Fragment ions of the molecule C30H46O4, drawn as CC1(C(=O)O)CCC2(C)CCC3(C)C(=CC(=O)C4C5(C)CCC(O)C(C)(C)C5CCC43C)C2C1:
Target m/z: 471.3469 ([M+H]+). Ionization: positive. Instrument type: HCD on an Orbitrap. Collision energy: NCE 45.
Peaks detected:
**major** 135.116 [C10H15+] / 189.163 [C14H21+] / 95.085 [C7H11+] / 149.096 [C10H13O+] / 235.169 [C15H23O2+] / 175.148 [C13H19+] / 121.101 [C9H13+] / 317.211 [C20H29O3+] / 107.085 [C8H11+] / 119.085 [C9H11+] / 177.163 [C13H21+] / 217.158 [C15H21O+] / 109.101 [C8H13+] / 123.116 [C9H15+] / 133.101 [C10H13+]
**moderate** 271.206 [C19H27O+]
